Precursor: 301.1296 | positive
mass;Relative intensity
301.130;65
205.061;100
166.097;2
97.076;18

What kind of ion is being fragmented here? [M+H]+
Formula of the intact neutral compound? C15H16N4O3
What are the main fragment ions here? 205.061 C10H9N2O3+, 97.076 C5H9N2+
Write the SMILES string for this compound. Cc1cc(C)n(CCNC(=O)c2cc(-c3ccco3)on2)n1
Instrument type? Orbitrap ID-X
Energy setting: NCE 20
